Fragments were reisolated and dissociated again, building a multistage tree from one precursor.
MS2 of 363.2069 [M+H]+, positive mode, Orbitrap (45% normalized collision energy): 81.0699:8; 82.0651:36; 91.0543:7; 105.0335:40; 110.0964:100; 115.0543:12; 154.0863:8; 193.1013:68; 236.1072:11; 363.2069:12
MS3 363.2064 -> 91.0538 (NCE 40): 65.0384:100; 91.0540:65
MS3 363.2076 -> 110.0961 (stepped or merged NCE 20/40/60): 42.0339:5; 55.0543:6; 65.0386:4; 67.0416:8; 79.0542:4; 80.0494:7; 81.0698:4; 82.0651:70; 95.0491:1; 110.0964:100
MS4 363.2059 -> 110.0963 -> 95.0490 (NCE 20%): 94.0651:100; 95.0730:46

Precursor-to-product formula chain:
C23H27N2O2+ -(C16H20N2O2)-> C7H7+
C23H27N2O2+ -(C16H15NO2)-> C7H12N+
{"formula": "C23H26N2O2", "class": "Organoheterocyclic compounds > Tetrahydroisoquinolines > 1-phenyltetrahydroisoquinolines", "smiles": "O=C(OC1CN2CCC1CC2)N1CCc2ccccc2C1c1ccccc1", "name": "Solifenacin"}
